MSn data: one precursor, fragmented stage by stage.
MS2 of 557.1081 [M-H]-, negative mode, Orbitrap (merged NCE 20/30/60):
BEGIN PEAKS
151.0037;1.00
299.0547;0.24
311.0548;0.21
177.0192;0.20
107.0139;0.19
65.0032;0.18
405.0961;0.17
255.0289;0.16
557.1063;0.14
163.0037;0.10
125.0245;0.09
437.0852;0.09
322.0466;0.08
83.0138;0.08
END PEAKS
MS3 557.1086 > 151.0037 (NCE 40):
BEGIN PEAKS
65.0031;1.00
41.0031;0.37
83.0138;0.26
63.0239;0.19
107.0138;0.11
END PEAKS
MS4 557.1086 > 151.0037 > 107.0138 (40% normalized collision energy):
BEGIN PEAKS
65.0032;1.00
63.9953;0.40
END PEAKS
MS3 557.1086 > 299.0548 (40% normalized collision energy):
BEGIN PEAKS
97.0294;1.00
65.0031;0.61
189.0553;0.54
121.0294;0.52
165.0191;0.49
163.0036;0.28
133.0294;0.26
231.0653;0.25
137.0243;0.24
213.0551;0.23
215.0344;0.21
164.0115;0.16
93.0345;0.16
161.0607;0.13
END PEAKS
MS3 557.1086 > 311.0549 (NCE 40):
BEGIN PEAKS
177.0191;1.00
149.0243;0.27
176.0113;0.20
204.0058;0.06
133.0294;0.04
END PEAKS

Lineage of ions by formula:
C30H21O11- -(C23H18O7)-> C7H3O4- -(CO2)-> C6H3O2-
C30H21O11- -(C14H10O5)-> C16H11O6-
C30H21O11- -(C13H10O5)-> C17H11O6-
Formula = C30H22O11
Class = Phenylpropanoids and polyketides / 2-arylbenzofuran flavonoids
Smiles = OC1Cc2c(O)cc3c(c2OC1c1ccc(O)cc1)C1(Oc2cc(O)cc(O)c2C1=O)C(O)(c1ccc(O)cc1)O3
